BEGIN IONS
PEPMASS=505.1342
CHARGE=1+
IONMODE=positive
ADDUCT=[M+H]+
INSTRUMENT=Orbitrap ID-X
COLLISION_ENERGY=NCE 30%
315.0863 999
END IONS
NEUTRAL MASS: 504.1268
FORMULA: C24H24O12
FRAGMENTS: 315.0863 C17H15O6+
NP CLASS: Shikimates and Phenylpropanoids / Flavonoids / Flavones
GROUPS: ester; phenol; alcohol; methoxy; glycoside; benzene ring
SMILES: COC(=O)C1OC(Oc2cc3oc(-c4ccc(OC)cc4)cc(=O)c3c(O)c2OC)C(O)C(O)C1O
NAME: Comanthosid A
REPORTED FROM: Comanthosphace japonica
